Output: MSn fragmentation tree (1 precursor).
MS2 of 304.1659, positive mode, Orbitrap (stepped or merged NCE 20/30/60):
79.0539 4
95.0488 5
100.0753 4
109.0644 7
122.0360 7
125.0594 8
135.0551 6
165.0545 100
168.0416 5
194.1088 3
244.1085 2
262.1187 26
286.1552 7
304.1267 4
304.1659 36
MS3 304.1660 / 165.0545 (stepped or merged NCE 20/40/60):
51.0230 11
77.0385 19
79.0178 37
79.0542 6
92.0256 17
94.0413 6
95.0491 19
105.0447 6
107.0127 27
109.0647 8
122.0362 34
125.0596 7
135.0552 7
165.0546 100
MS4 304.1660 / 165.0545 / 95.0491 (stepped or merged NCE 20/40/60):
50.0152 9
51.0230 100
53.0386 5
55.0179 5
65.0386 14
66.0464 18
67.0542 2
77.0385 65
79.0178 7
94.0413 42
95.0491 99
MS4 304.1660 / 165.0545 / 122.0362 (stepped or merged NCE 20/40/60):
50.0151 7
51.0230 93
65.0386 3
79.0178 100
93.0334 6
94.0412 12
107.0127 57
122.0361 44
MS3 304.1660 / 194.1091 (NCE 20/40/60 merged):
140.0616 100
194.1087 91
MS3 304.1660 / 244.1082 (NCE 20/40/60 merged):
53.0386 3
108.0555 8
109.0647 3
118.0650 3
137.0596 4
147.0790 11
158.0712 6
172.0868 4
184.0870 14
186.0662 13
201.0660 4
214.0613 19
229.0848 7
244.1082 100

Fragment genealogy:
C16H22N3O3+, minus C7H13N3 gives C9H9O3+, minus C3H2O2 gives C6H7O+
C16H22N3O3+, minus C7H13N3 gives C9H9O3+, minus C2H3O gives C7H6O2+
C16H22N3O3+, minus C3H8O gives C13H14N3O2+
What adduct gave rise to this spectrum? [M+H]+
Which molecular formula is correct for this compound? C16H21N3O3
Structure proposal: COc1ccc(OC)c(C(=O)Nc2cc(C)nn2C(C)C)c1
